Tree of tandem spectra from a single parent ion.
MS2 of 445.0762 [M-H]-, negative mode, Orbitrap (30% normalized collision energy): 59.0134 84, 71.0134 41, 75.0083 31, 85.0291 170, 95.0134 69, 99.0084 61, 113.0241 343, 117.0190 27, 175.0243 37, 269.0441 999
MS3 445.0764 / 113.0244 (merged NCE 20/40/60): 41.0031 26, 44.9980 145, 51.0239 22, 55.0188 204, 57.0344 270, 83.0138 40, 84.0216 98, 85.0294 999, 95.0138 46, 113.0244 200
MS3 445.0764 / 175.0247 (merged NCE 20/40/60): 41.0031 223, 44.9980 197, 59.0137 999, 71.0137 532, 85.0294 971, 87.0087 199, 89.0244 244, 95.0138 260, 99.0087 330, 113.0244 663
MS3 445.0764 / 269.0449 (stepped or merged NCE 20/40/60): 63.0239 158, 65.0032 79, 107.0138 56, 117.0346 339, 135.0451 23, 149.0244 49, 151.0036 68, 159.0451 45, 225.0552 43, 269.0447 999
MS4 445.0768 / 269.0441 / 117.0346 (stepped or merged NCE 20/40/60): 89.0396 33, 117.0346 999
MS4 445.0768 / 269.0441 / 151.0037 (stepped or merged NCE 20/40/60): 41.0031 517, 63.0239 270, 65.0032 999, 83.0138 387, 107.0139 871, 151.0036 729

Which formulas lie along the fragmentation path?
C21H17O11-, minus C16H12O8 gives C5H5O3-
C21H17O11-, minus C15H10O5 gives C6H7O6-
C21H17O11-, minus C6H8O6 gives C15H9O5-, minus C7H4O4 gives C8H5O-
{"formula": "C21H18O11", "smiles": "O=C(O)C1OC(Oc2cc(O)c3c(=O)cc(-c4ccc(O)cc4)oc3c2)C(O)C(O)C1O", "name": "apigenin-7-O-glucuronide", "reported_from": "Tanacetum parthenium, Scutellaria baicalensis, Scutellaria albida and 60 more"}
